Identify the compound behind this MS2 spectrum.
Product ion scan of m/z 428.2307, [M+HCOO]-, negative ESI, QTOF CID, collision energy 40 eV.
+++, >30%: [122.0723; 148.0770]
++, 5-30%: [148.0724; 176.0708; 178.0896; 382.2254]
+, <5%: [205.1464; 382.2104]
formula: C21H29N5O2
name: N-[(3-ethoxyphenyl)methyl]-2-{5H,6H,7H,8H-[1,2,4]triazolo[4,3-a]pyridin-3-yl}piperidine-1-carboxamide
smiles: CCOc1cccc(CNC(=O)N2CCCCC2c2nnc3n2CCCC3)c1
